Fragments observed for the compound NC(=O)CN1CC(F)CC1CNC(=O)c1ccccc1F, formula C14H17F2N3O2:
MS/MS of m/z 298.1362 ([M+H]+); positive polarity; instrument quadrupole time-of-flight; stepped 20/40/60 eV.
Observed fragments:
over 30%:
123.025, 253.116, 298.137
5 to 30%:
94.066, 95.030, 114.072, 159.094
up to 5%:
75.023, 139.087, 224.089, 233.109
